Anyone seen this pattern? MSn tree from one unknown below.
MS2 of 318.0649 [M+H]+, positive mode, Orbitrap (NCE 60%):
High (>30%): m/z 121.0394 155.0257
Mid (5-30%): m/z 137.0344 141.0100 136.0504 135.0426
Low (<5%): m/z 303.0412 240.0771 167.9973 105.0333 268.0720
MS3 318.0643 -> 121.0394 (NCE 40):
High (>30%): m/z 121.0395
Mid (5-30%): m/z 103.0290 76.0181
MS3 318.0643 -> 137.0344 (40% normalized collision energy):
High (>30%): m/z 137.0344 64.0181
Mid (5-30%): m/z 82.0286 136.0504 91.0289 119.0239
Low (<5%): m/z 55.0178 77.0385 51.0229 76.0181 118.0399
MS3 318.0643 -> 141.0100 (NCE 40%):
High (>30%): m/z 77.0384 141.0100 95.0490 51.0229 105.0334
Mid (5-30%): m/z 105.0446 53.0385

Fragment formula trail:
C15H13ClN3O3+ -(C8H7N3O2)-> C7H6ClO+
1. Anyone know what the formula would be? C15H12ClN3O3
2. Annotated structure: COc1ccc(Cc2nc(-c3ccc(=O)[nH]c3)no2)cc1Cl
3. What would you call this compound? 5-{5-[(3-CHLORO-4-METHOXYPHENYL)METHYL]-1,2,4-OXADIAZOL-3-YL}-1,2-DIHYDROPYRIDIN-2-ONE
